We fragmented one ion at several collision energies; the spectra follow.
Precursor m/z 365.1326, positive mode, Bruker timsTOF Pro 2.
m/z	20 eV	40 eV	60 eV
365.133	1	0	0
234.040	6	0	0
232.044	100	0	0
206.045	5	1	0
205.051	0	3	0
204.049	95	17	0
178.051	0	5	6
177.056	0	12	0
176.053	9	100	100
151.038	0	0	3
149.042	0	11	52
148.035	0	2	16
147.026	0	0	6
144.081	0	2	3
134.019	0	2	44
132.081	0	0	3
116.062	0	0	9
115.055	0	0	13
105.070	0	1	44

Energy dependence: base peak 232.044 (C12H10NO2S+) at low CE -> 176.053 (C10H10NS+) at high CE.
Adduct	[M+H]+
Fragments	232.044 C12H10NO2S+; 204.049 C11H10NOS+; 176.053 C10H10NS+; 115.055 C9H7+; 105.070 C8H9+
Formula	C21H20N2O2S
Smiles	Cc1ccc(-c2csc(=O)n2CC(=O)N2CCCc3ccccc32)cc1
